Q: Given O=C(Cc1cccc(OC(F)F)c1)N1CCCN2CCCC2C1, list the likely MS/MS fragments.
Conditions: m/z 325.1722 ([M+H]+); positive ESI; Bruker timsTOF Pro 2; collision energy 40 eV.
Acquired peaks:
325.172   5 [C17H23F2N2O2+]
305.167   13 [C17H22FN2O2+]
242.099   24 [C12H14F2NO2+]
214.104   5 [C11H14F2NO+]
174.092   20
160.076   4
157.047   100 [C8H7F2O+]
141.139   90 [C8H17N2+]
139.123   35 [C8H15N2+]
138.116   8 [C8H14N2+]
118.066   10 [C8H8N+]
113.108   13 [C6H13N2+]
111.091   5 [C6H11N2+]
110.097   8 [C7H12N+]
109.045   7 [C7H6F+]
98.097   37 [C6H12N+]
96.081   12 [C6H10N+]
84.081   18 [C5H10N+]
82.065   5 [C5H8N+]
72.081   6 [C4H10N+]
